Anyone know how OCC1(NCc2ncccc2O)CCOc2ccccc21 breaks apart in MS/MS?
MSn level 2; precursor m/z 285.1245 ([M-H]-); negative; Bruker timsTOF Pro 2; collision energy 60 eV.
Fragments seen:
m/z,intensità,assegnazione
93.035,49.1,C6H5O-
94.030,22.2,C5H4NO-
107.038,100.0,C6H5NO-
108.046,25.3,C6H6NO-
117.034,3.4,C8H5O-
118.030,42.6,C7H4NO-
119.025,25.0,
120.045,15.6,C7H6NO-
121.041,21.2,C6H5N2O-
123.057,31.5,C6H7N2O-
130.042,3.2,C9H6O-
Ion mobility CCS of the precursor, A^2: 164.9
